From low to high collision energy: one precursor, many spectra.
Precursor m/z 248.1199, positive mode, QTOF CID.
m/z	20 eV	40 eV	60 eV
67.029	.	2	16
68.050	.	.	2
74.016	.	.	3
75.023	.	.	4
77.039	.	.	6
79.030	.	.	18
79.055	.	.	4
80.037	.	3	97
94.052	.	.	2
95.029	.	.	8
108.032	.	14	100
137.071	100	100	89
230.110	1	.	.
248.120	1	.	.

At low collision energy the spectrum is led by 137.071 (C7H9N2O+); at high energy, 108.032 (C5H4N2O+) takes over.
How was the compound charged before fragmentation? [M+H]+. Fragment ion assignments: 137.071 C7H9N2O+; 108.032 C5H4N2O+; 80.037 C4H4N2+; 79.030 C4H3N2+; 67.029 C3H3N2+. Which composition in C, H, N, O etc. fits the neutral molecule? C13H14FN3O. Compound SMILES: CCCc1cc(C(=O)Nc2ccc(F)cc2)[nH]n1. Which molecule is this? N-(4-fluorophenyl)-3-propyl-1H-pyrazole-5-carboxamide.
